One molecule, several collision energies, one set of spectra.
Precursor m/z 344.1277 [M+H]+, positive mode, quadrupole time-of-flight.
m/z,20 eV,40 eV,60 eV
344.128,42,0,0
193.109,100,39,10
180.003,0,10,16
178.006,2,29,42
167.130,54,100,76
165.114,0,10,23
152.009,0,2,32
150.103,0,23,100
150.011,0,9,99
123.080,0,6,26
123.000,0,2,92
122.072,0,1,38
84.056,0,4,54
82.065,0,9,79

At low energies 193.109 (C9H13N4O+) dominates the spectrum; 150.103 (C8H12N3+) does so at high energies.
Formula	C17H18ClN5O
Smiles	Cn1cnnc1C1CCN(C(=O)c2[nH]c3ccccc3c2Cl)CC1
